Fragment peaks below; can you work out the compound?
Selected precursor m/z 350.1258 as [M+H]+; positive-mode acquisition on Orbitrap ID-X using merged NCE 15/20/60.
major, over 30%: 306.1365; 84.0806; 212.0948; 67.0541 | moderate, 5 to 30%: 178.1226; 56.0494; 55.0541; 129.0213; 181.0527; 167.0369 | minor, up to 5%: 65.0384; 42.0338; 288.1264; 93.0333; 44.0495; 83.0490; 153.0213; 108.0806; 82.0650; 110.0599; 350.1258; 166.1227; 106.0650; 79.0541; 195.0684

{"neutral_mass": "349.1193", "precursor_ion": "C17H21ClN3O3+", "neutral_losses": "CO2 (carbon dioxide) to 306.1365", "formula": "C17H20ClN3O3", "groups": "carboxylic acid; amide; aniline nitrogen; pyridine; piperidine; aryl chloride", "smiles": "O=C(O)C1(C(=O)N2CCC(Nc3ncccc3Cl)CC2)CC=CC1"}
